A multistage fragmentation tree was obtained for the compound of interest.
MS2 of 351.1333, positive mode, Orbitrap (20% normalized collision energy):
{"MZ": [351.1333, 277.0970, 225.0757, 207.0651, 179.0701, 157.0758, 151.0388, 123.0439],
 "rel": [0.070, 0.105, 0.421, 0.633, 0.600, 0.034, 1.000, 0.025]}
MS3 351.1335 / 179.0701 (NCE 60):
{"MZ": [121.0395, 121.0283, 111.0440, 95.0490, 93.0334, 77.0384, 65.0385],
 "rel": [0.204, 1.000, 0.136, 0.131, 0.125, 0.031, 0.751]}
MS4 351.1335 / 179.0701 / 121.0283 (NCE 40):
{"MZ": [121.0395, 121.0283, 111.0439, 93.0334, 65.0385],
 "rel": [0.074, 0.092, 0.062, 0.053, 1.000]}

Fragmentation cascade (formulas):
C20H19N2O4+, minus C10H8N2O gives C10H11O3+, minus C3H6O gives C7H5O2+
Adduct	[M+H]+
Formula	C20H18N2O4
Smiles	CCOC(=O)COc1ccccc1C(=O)c1cnn(-c2ccccc2)c1
